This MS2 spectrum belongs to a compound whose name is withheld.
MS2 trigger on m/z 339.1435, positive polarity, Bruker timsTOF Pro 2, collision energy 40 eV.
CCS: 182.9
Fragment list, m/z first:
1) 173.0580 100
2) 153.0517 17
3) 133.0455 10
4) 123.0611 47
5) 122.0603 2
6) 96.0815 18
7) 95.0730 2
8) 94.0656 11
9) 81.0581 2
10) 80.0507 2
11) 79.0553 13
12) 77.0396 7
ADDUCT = [M+H]+
FORMULA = C16H17F3N4O
GROUPS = amide; benzene ring; trifluoromethyl
SMILES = O=C(NC(c1cccc(C)c1)C(F)(F)F)C1CCc2[nH]nnc2C1
